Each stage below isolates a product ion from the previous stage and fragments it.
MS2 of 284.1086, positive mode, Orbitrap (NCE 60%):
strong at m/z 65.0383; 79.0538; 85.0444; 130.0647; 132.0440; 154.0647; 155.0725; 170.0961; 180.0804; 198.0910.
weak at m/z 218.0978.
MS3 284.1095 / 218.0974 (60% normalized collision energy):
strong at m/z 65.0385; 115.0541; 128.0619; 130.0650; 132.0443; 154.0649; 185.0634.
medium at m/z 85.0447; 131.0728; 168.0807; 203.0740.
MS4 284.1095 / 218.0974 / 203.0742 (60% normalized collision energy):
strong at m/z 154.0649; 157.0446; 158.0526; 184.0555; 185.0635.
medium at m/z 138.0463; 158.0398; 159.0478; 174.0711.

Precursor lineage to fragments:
C14H16F2NO3+, minus CH3FO2 gives C13H13FNO+, minus CH3 gives C12H10FNO+
ADDUCT	[M+H]+
FORMULA	C14H15F2NO3
SMILES	CC(F)(F)C1(C(=O)Nc2cccc(CC(=O)O)c2)CC1
